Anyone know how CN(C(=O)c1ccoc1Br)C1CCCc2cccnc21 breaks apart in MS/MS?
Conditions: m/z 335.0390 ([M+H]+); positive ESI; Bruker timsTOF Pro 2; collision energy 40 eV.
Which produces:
over 30%: 132.0812 | 5 to 30%: 117.0579; 130.0656; 172.9238; 203.9661
CCS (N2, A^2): 163.7
